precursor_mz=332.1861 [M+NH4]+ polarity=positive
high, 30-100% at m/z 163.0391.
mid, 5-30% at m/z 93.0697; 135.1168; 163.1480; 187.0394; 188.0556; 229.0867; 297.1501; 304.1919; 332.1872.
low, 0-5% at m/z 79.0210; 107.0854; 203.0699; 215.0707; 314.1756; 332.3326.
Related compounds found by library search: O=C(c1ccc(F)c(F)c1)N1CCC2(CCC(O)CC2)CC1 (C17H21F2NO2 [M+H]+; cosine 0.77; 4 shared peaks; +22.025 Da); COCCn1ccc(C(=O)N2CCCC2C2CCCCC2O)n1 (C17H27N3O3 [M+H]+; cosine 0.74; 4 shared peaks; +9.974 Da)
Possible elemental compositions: C19H22O4 (+1.5 ppm), C14H23ClN4O2 (+4.2 ppm), C13H23N4O3P (+4.8 ppm); 18 CHNOPSFCl formulas within 5 ppm
Which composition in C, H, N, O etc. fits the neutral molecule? C19H22O4
MS2 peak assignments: 297.1501 C19H21O3+, 229.0867 C14H13O3+, 215.0707 C13H11O3+, 163.0391 C9H7O3+, 135.1168 C10H15+, 107.0854 C8H11+, 93.0697 C7H9+
Can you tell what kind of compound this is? Lipids and lipid-like molecules > Prenol lipids > Terpene lactones
Origin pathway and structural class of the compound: Shikimates and Phenylpropanoids > Coumarins > Simple coumarins
What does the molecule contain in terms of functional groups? alcohol, benzene ring
Substance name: Anisocoumarin h
Best-matching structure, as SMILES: CC(C)=CC(O)CC(C)=CCOc1ccc2ccc(=O)oc2c1
Known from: Zanthoxylum schinifolium, Baccharis darwinii, among others
Instrument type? Orbitrap ID-X
Energy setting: 20% (normalized)
